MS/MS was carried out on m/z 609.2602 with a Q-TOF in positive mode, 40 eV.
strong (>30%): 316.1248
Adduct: [2M+Na]+
Neutral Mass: 293.1351
Formula: C12H18F3N3O2
